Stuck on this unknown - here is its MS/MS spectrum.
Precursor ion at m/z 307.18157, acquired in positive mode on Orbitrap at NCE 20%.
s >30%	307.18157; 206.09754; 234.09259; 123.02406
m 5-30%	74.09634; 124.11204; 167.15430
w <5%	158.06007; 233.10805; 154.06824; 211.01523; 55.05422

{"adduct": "[M+H]+", "formula": "C17H23FN2O2", "smiles": "c1ccc(F)c(C(=O)N2CCC(C(=O)NCCCC)CC2)c1"}
